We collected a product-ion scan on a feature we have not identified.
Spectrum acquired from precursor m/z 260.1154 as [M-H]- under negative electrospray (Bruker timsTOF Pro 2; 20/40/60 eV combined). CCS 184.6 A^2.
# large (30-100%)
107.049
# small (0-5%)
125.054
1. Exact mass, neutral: 261.1226
2. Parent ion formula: C12H14N5O2-
3. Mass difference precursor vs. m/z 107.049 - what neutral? C5H7N5O
4. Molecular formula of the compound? C12H15N5O2
5. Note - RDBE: 8
6. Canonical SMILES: c1cc(OCCNC(=O)Cn2cnnn2)ccc1C
